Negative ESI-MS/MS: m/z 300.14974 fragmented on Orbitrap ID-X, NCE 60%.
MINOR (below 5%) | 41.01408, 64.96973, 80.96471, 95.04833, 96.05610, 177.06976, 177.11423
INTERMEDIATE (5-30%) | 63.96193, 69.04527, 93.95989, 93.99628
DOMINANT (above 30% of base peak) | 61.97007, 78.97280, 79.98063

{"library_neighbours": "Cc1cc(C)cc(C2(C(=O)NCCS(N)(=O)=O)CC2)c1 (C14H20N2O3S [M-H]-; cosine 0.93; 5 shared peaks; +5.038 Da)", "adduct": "[M-H]-", "formula": "C12H23N5O2S", "fragments": "93.99628 CH4NO2S-; 79.98063 H2NO2S-; 78.97280 HNO2S-; 63.96193 O2S-; 61.97007 NOS-", "smiles": "CCn1c(C)nnc1CN1CCCCC1CS(N)(=O)=O"}
